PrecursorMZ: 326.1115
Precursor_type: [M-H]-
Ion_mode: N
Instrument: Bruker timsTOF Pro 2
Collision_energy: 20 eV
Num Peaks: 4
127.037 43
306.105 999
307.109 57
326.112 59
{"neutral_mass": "327.1183", "formula": "C18H15F2N3O", "smiles": "Cc1ccccc1-n1nccc1NC(=O)Cc1ccc(F)cc1F"}
